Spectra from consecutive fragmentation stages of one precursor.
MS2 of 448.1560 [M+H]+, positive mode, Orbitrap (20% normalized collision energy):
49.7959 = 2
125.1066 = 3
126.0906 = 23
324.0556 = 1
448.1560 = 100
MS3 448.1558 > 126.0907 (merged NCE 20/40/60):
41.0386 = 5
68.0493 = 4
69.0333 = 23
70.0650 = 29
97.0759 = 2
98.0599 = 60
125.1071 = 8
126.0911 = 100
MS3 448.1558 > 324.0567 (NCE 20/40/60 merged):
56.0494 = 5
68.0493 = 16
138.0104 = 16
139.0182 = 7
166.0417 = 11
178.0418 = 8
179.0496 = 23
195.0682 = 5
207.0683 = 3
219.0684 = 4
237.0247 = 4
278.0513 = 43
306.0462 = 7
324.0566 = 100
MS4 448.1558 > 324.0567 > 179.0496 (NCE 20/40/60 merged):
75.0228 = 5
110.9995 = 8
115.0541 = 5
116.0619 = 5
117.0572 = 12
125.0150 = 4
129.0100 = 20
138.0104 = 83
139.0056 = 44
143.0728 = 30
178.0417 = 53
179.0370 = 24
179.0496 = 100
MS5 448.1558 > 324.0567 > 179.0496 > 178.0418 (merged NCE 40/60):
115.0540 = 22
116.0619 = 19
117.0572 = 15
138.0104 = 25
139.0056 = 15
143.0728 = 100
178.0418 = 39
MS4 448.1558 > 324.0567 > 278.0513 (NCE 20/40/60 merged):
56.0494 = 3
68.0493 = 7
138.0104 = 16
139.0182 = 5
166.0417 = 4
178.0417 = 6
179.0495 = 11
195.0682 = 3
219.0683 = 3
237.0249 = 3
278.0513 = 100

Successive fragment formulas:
C21H27ClN5O2S+ -(C14H15ClN4OS)-> C7H12NO+
Formula: C21H26ClN5O2S
Smiles: O=C(NCCCN1CCCC1=O)c1csc(N2CCN(c3ccc(Cl)cc3)CC2)n1
